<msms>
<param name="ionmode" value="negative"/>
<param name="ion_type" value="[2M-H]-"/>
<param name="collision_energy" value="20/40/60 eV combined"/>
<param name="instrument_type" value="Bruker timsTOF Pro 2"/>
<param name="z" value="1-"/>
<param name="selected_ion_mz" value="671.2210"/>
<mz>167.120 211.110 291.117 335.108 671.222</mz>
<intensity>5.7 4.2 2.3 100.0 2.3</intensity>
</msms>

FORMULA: C16H20N2O4S
FRAGMENTS: 211.110 C10H15N2O3-; 167.120 C9H15N2O-
GROUPS: carboxylic acid, amide, lactam, piperidine, thiophene
SMILES: O=C(O)C1CC(=O)N(C2CCN(C(=O)Cc3ccsc3)CC2)C1
